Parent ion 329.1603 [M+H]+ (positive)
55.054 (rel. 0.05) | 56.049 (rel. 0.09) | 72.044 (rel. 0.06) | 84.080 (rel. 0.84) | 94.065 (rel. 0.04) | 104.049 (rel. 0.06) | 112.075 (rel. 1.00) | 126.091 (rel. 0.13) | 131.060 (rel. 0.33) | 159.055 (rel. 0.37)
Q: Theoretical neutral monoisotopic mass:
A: 328.1535
Q: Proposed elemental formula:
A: C17H20N4O3
Q: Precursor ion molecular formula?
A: C17H21N4O3+
Q: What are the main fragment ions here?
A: 159.055 C9H7N2O+; 112.075 C6H10NO+; 84.080 C5H10N+
Q: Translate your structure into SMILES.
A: c1(-c2nccnc2CNC(=O)C2CCN(C(C)=O)CC2)ccco1
Q: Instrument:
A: Orbitrap ID-X
Q: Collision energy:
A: NCE 60
